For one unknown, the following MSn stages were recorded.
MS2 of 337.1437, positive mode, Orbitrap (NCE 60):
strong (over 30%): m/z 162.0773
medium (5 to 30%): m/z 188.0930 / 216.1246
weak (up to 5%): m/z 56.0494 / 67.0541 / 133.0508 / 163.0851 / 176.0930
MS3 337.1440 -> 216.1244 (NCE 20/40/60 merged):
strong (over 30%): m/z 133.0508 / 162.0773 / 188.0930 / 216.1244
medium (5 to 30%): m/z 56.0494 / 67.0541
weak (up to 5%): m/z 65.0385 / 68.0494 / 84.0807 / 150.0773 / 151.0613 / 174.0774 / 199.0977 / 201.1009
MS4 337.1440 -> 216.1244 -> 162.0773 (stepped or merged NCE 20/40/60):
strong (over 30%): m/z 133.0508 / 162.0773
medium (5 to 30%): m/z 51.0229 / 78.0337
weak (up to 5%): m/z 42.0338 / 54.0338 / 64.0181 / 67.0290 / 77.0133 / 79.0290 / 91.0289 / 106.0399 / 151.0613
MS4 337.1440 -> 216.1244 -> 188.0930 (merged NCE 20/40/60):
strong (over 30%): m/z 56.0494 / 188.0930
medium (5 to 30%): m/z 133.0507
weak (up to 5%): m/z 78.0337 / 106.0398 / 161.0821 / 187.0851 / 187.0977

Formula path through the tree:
C14H21N6O2S+ -(C3H7NO2S)-> C11H14N5+ -(C4H6)-> C7H8N5+
C14H21N6O2S+ -(C3H7NO2S)-> C11H14N5+ -(C2H4)-> C9H10N5+
adduct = [M+H]+
formula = C14H20N6O2S
smiles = Cn1ncc2c(N3CCC(NS(=O)(=O)C4CC4)CC3)ncnc21
name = N-(1-{1-methyl-1H-pyrazolo[3,4-d]pyrimidin-4-yl}piperidin-4-yl)cyclopropanesulfonamide
